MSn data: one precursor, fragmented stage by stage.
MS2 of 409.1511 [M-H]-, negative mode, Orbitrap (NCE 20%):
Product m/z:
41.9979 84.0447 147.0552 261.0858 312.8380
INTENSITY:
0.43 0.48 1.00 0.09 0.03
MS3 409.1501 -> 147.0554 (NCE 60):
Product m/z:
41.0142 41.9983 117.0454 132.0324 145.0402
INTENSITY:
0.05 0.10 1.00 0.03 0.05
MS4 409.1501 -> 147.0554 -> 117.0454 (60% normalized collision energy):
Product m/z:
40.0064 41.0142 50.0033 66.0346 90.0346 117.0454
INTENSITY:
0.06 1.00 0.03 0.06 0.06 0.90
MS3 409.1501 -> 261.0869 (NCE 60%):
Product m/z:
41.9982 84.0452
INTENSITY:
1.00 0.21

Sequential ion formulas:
C21H21N4O5- -(C13H14N2O4)-> C8H7N2O- -(CH2O)-> C7H5N2-
C21H21N4O5- -(C8H8N2O)-> C13H13N2O4-
- Give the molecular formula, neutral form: C21H22N4O5
- What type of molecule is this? Organic acids and derivatives > Carboxylic acids and derivatives > Amino acids, peptides, and analogues
- Which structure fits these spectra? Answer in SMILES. N1C(=O)CN(C(=O)NCCCC(=O)NCc2ccc3c(c2)OCO3)c2ccccc21
- Any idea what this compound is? N-{4-[(1,3-benzodioxol-5-ylmethyl)amino]-4-oxobutyl}-3-hydroxyquinoxaline-1(2H)-carboxamide
